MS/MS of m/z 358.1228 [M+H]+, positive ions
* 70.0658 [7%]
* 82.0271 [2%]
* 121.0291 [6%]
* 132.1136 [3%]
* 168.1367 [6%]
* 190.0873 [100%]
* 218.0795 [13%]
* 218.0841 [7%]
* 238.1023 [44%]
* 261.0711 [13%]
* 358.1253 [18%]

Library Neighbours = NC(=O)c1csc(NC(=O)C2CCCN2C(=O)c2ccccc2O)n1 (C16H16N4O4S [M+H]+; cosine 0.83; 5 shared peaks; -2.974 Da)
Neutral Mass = 357.1147
Candidate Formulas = C18H19N3O3S (+2.3 ppm), C16H16FN7S (-4.7 ppm), C15H17F2N3O5 (+5.3 ppm); 87 CHNOPSFCl formulas within 10 ppm
Formula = C18H19N3O3S
Diagnostic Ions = 70.0658 = pyrrolinium (proline/pyrrolidine immonium)
Name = N-(4-cyclopropyl-1,3-thiazol-2-yl)-1-(2-hydroxybenzoyl)pyrrolidine-2-carboxamide
Smiles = O=C(c1ccccc1O)N1CCCC1C(=O)Nc1nc(C2CC2)cs1
Instrument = Bruker timsTOF Pro 2
Collision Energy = 20 eV
Ccs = 186.1
